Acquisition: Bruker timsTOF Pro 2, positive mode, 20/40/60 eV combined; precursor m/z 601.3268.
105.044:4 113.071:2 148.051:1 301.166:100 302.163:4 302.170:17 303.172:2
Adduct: [2M+H]+
Formula: C16H20N4O2
Smiles: CC(C)(C)C(=O)N1CCCC1c1nc(-c2ccncc2)no1
Name: 2,2-dimethyl-1-{2-[3-(pyridin-4-yl)-1,2,4-oxadiazol-5-yl]pyrrolidin-1-yl}propan-1-one
